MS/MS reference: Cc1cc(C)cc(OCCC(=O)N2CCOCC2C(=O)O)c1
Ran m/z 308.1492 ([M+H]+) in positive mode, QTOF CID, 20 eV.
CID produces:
M/Z	86.060	123.081	130.050	132.066	135.081	177.092	186.077	262.144	290.138	308.149
height	19	8	3	81	26	100	37	13	2	15
Collision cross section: 177.6
